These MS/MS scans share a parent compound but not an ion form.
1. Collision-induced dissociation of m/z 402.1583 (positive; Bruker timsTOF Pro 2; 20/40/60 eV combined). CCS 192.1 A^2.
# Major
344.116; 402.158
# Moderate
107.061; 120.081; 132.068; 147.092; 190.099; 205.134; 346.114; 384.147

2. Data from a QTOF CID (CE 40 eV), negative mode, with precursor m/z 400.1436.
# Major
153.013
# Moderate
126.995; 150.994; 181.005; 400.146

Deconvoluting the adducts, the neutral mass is 401.1510 from 402.1583 as [M+H]+, 401.1509 from 400.1436 as [M-H]-.
Provide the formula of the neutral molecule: C21H24ClN3O3. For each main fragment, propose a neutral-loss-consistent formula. from the [M+H]+ precursor, 384.147 C21H23ClN3O2+; 344.116 C18H19ClN3O2+; 205.134 C12H17N2O+; 147.092 C9H11N2+; 120.081 C8H10N+. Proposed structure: C(NC(=O)C1Cc2cc(Cl)ccc2O1)c1ccc(N2CC(C)OC(C)C2)nc1. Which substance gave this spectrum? 5-chloro-N-{[6-(2,6-dimethylmorpholin-4-yl)pyridin-3-yl]methyl}-2,3-dihydro-1-benzofuran-2-carboxamide.
